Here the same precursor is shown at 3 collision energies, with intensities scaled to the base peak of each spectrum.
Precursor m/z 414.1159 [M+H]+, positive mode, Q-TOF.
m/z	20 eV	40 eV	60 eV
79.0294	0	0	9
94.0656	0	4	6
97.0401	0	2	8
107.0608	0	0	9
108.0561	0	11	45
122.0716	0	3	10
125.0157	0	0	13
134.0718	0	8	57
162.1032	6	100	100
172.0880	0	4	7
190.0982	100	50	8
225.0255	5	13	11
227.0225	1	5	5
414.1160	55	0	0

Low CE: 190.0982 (C10H12N3O+) most intense. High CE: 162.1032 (C9H12N3+) most intense.
FRAGMENTS	225.0255 C10H10ClN2S+; 190.0982 C10H12N3O+; 162.1032 C9H12N3+; 134.0718 C7H8N3+; 125.0157 C7H6Cl+; 122.0716 C6H8N3+; 108.0561 C5H6N3+
FORMULA	C20H20ClN5OS
SMILES	O=C(Nc1ncc(Cc2cccc(Cl)c2)s1)C1CCCN(c2cnccn2)C1
